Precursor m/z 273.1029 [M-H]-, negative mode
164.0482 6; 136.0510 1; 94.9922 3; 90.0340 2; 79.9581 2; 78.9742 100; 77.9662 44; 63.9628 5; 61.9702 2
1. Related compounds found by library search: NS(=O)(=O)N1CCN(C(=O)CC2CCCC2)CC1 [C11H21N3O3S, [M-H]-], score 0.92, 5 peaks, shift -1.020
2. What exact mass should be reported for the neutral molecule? 274.1100
3. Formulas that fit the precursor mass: C10H18N4O3S (+0.8 ppm), C7H19FN4O4S (-3.4 ppm), C12H19ClF4 (-3.5 ppm), C7H20Cl2N6O (+9.5 ppm), C8H17F3N4OS (+9.7 ppm); 28 CHNOPSFCl formulas within 10 ppm
4. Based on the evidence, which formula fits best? C10H18N4O3S
5. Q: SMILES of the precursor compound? Cc1noc(C)c1CN1CCN(S(N)(=O)=O)CC1
6. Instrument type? Bruker timsTOF Pro 2
7. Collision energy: 60 eV
8. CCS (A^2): 167.2
